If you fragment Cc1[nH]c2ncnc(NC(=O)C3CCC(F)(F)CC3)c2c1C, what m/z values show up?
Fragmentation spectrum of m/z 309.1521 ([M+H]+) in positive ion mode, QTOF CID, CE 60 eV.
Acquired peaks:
Peak m/z   Int.
146.072    100
163.098    53
99.061     36
79.054     33
119.061    28
77.039     14
92.050     10
136.087    6
78.034     6
103.029    3
105.045    3
121.076    2
131.048    2
121.064    2
Collision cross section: 171.5
